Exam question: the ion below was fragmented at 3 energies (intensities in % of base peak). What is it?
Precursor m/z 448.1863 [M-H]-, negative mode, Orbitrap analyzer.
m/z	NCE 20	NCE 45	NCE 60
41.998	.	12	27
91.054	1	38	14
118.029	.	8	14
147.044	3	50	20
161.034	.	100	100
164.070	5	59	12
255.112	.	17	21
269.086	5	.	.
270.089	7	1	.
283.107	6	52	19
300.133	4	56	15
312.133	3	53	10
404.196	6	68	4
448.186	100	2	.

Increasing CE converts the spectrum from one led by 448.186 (C25H26N3O5-) to one led by 161.034 (C8H5N2O2-).
Question: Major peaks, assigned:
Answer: 404.196 C24H26N3O3-, 312.133 C17H18N3O3-, 300.133 C16H18N3O3-, 283.107 C16H15N2O3-, 255.112 C15H15N2O2-, 164.070 C9H10NO2-, 161.034 C8H5N2O2-, 118.029 C7H4NO-
Question: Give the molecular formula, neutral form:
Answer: C25H27N3O5
Question: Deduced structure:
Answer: O=C(NC(Cc1ccccc1)C(=O)O)C1CCC(Cn2c(=O)[nH]c3ccccc3c2=O)CC1
